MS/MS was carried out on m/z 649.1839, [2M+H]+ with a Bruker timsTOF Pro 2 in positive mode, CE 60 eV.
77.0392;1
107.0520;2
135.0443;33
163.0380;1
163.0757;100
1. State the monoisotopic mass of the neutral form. 324.0892
2. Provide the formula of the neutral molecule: C13H16N4O4S
3. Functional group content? amide, sulfone, benzene ring
4. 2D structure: CCOc1ccc(C(=O)Nc2nnc(S(C)(=O)=O)[nH]2)cc1C
